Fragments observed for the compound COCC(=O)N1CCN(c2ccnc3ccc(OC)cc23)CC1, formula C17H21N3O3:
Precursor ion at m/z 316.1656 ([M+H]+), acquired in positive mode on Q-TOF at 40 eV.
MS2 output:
{"data": {"316.1659": [50, "C17H22N3O3+"],"244.1443": [67, "C14H18N3O+"],"244.1082": [9, "C13H14N3O2+"],"201.1026": [100, "C12H13N2O+"],"187.0872": [56, "C11H11N2O+"],"186.0789": [16, "C11H10N2O+"],"185.0713": [8, "C11H9N2O+"],"175.0869": [15, "C10H11N2O+"],"173.0803": 48,"160.0734": 11,"145.0528": [30, "C9H7NO+"],"142.0869": [73, "C7H12NO2+"],"141.1032": [16, "C7H13N2O+"],"82.0653": [16, "C5H8N+"],"70.0654": [13, "C4H8N+"]}}
CCS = 174.6
